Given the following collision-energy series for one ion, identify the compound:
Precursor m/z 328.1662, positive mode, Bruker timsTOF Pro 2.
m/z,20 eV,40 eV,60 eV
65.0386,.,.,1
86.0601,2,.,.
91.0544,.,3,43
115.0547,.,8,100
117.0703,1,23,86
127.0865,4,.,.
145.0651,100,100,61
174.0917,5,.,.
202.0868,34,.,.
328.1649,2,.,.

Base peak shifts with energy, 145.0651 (C10H9O+) first, then 115.0547 (C9H7+) at the top of the ramp.
1. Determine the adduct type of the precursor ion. [M+H]+
2. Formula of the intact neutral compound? C18H21N3O3
3. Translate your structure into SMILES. c1cc2c(cc1C(=O)NCC(=O)N(C)c1c(C)noc1C)CCC2
4. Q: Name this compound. 2-[(2,3-dihydro-1H-inden-5-yl)formamido]-N-(3,5-dimethyl-1,2-oxazol-4-yl)-N-methylacetamide
